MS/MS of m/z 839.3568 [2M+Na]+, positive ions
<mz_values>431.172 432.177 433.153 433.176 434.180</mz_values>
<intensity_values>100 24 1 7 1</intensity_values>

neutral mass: 408.1831
formula: C19H28N4O4S
instrument: Bruker timsTOF Pro 2
collision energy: 20 eV
ccs: 284.2
